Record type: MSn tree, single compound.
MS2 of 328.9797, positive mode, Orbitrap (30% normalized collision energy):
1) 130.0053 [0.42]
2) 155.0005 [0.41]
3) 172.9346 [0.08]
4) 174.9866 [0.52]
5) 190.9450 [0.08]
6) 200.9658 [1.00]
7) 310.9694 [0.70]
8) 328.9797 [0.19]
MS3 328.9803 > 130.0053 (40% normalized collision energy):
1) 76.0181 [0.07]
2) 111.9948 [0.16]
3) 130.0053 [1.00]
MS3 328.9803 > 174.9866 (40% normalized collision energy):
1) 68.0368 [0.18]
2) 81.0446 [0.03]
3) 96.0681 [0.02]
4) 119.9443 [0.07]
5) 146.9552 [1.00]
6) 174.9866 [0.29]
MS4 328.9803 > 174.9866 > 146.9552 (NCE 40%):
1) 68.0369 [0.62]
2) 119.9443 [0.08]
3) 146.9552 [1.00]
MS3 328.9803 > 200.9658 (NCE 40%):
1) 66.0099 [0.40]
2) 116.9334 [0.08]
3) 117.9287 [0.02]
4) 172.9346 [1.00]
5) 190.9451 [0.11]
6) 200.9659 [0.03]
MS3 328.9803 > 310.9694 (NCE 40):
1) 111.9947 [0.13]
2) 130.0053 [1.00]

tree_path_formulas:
C11H11BrClN4O+ -(C6H3ClN2O)-> C5H8BrN2+ -(C2H4)-> C3H4BrN2+
C11H11BrClN4O+ -(C5H5ClN2)-> C6H6BrN2O+
C11H11BrClN4O+ -(H2O)-> C11H9BrClN4+
State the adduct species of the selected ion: [M+H]+
Molecular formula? C11H10BrClN4O
What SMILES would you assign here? CCn1ncc(Br)c1C(=O)Nc1ccc(Cl)cn1
